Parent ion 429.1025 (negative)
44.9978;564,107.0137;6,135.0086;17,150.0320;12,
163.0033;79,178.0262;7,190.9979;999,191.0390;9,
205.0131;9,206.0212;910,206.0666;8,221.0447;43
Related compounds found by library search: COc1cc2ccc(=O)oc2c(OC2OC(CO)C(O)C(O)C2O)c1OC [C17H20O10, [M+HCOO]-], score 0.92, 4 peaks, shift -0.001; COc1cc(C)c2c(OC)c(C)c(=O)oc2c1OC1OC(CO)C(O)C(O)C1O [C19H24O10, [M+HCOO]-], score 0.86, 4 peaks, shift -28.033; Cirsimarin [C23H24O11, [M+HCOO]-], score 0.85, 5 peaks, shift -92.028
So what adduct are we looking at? [M+HCOO]-
Which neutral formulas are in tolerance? C16H21ClF4N2S (-1.9 ppm), C17H20O10 (-3.5 ppm), C24H17ClN2O (+3.5 ppm), C20H23Cl2FO2 (-4.2 ppm), C8H23Cl2FN8O2S (+4.5 ppm); 83 CHNOPSFCl formulas within 5 ppm
Elemental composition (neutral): C17H20O10
Major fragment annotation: 221.0447 C11H9O5-, 206.0212 C10H6O5-, 44.9978 CHO2-
NPClassifier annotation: Shikimates and Phenylpropanoids; Coumarins; Simple coumarins
Structure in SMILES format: COc1cc2ccc(=O)oc2c(OC)c1OC1OC(CO)C(O)C(O)C1O
Substance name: Calycanthoside
Source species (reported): Eleutherococcus senticosus, Salsola laricifolia, Artemisia minor
Instrument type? Orbitrap ID-X
CE: 60% (normalized)
